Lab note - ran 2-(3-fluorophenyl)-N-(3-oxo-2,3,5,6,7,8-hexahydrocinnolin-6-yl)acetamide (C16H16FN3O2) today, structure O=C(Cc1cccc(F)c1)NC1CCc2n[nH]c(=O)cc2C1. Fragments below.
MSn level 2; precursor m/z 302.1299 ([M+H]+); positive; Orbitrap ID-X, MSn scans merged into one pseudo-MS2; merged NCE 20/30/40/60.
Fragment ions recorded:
Tall, above 30% of base peak at m/z 149.0706 [C8H9N2O+].
Medium, 5-30% at m/z 302.1297 [C16H17FN3O2+], 147.0551 [C8H7N2O+], 95.0491 [C6H7O+], 77.0385 [C6H5+], 134.0473 [C7H6N2O+], 104.0494 [C7H6N+], 91.0542 [C7H7+].
Short, below 5% at m/z 92.0495 [C6H6N+], 105.0447 [C6H5N2+], 65.0386, 119.0603 [C7H7N2+], 120.0568, 94.0650 [C6H8N+].
